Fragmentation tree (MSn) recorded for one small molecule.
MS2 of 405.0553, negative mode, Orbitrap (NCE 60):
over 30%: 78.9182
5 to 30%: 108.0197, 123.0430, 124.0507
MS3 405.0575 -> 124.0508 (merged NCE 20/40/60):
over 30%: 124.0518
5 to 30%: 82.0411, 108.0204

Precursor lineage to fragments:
C17H18BrN4O3- -(C12H12BrNO2)-> C5H6N3O-
{"adduct": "[M-H]-", "formula": "C17H19BrN4O3", "smiles": "COc1ccc(Br)c(C(=O)N2CCC(n3cc(NC(C)=O)cn3)C2)c1"}
